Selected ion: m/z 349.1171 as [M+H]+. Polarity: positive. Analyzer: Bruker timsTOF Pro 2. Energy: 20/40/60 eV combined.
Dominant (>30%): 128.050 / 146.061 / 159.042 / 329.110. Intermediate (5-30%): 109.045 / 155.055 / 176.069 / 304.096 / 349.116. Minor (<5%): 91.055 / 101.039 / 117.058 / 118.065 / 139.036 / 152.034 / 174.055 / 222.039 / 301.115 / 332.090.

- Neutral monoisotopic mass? 348.1086
- Elemental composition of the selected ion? C18H16F3N2O2+
- Can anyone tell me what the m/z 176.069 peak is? C8H9F3N+
- Suggest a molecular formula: C18H15F3N2O2
- Substructure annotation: amide; lactam; benzene ring; trifluoromethyl
- Propose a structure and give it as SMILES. O=C1CC(C(=O)NCc2ccc(C(F)(F)F)cc2)c2ccccc2N1
